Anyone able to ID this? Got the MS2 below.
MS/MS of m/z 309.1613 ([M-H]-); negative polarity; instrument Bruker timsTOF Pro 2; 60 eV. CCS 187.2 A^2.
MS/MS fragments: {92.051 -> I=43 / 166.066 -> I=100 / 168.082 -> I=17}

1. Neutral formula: C19H22N2O2
2. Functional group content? amide, aniline nitrogen, benzene ring
3. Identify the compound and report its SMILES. O=C(NCC1CCCOC1)c1ccccc1Nc1ccccc1
